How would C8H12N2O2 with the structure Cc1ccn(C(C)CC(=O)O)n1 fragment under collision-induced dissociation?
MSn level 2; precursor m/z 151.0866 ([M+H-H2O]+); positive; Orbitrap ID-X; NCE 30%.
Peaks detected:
strong (30-100%): 69.0331 [C4H5O+]
medium (5-30%): 41.0384 [C3H5+] 83.0600 [C4H7N2+] 109.0756 [C6H9N2+]
weak (0-5%): 151.0860 [C8H11N2O+]
